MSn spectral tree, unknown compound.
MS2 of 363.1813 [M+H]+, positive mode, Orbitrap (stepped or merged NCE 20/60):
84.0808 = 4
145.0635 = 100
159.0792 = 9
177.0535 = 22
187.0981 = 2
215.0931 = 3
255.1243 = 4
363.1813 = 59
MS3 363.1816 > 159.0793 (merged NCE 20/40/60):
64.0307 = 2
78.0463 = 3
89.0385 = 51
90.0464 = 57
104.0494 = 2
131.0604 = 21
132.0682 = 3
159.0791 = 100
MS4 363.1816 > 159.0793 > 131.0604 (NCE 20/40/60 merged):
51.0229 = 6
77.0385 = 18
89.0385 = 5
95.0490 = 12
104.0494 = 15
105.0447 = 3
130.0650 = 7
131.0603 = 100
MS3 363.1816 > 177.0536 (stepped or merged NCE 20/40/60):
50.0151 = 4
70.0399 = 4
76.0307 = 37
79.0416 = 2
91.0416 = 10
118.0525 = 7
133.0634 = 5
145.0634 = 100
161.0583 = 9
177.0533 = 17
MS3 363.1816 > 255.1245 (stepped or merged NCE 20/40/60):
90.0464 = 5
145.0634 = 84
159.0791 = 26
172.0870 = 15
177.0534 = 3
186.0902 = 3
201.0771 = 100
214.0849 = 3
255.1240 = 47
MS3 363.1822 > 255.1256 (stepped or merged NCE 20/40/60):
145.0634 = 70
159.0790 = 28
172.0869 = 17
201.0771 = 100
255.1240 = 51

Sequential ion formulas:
C21H23N4O2+ -(C7H8O)-> C14H15N4O+
formula: C21H22N4O2
smiles: O=C(c1ccc(-n2cnnc2)cc1)N1CCC(C(O)c2ccccc2)CC1
